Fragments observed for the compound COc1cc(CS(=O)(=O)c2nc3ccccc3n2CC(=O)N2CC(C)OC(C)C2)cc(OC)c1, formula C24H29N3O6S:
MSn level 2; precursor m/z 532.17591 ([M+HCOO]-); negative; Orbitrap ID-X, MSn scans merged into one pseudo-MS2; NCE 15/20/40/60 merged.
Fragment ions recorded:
+++ (30-100%) at m/z 63.96183,215.03703,486.16823.
++ (5-30%) at m/z 44.99759,117.04481,121.02898,131.06037,136.05210,145.03946,151.07534,292.08313.
+ (0-5%) at m/z 307.10700.
